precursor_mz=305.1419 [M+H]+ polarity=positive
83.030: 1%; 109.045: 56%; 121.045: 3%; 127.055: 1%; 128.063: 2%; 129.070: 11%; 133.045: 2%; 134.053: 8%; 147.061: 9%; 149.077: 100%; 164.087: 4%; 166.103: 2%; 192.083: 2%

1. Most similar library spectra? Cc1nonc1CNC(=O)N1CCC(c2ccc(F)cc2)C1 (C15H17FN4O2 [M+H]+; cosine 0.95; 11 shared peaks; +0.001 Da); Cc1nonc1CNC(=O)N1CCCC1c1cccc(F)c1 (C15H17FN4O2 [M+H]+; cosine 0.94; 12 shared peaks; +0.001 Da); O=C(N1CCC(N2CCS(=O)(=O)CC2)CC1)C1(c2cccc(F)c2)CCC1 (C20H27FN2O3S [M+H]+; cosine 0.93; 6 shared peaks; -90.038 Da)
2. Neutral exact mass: 304.1336
3. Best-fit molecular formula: C15H17FN4O2
4. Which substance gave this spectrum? 3-(3-fluorophenyl)-N-[(4-methyl-1,2,5-oxadiazol-3-yl)methyl]pyrrolidine-1-carboxamide
5. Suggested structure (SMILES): Cc1nonc1CNC(=O)N1CCC(c2cccc(F)c2)C1
6. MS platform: Bruker timsTOF Pro 2
7. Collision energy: 40 eV
8. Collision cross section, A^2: 173.3
